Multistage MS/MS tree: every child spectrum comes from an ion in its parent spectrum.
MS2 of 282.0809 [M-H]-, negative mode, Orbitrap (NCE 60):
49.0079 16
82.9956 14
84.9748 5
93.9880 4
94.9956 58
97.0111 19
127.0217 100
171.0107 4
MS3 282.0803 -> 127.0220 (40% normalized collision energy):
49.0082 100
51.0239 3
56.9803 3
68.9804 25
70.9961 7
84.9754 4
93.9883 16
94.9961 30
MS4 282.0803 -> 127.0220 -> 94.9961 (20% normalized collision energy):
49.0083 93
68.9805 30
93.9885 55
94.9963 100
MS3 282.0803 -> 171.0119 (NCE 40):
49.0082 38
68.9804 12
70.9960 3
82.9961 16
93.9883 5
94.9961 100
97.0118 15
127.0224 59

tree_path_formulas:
C13H16NO4S- -(C7H9NO3)-> C6H7OS- -(CH4O)-> C5H3S-
Question: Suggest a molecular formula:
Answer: C13H17NO4S
Question: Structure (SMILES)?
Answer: COCc1ccsc1C(=O)N1CCCC(C(=O)O)C1
